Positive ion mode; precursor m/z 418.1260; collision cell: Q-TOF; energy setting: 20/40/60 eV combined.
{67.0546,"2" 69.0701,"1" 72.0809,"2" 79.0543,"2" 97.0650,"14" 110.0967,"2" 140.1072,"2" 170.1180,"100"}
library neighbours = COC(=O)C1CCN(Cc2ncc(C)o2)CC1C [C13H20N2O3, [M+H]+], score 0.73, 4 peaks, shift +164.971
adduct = [M+H]+
formula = C17H19ClF3N5O2
fragments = 170.1180 C9H16NO2+, 97.0650 C6H9O+
smiles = FC(F)(F)c1cc(Cl)ccc1-n1nnnc1CN1CCOC2(CCOCC2)C1
